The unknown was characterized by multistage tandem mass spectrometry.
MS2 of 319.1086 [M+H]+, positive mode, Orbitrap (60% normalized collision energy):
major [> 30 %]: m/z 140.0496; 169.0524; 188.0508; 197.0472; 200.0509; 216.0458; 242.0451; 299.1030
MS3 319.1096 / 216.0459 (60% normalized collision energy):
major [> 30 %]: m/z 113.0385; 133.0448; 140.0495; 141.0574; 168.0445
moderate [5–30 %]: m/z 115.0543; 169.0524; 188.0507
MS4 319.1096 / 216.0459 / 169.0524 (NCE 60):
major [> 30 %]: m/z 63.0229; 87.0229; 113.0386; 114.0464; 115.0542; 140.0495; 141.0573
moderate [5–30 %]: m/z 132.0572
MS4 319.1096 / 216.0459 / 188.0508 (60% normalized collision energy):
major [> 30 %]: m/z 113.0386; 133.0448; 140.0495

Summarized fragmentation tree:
C16H16FN2O4+, minus C4H9NO2 gives C12H7FNO2+, minus CFO gives C11H7NO+
C16H16FN2O4+, minus C4H9NO2 gives C12H7FNO2+, minus CO gives C11H7FNO+
Formula:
C16H15FN2O4
What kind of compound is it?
Quinolines and derivatives / Quinoline carboxylic acids
Write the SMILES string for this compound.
CC1COc2c(C3(N)CC3)c(F)cc3c(=O)c(C(=O)O)cn1c23
Name:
Pazufloxacin
